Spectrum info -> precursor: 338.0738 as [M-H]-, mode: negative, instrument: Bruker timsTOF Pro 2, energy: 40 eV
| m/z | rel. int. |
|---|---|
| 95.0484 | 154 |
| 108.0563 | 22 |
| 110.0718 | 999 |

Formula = C15H18ClN3O2S
Fragments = 110.0718 C5H8N3-
Smiles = C(SCC(=O)Nc1cc(C)nn1C)c1ccc(OC)c(Cl)c1
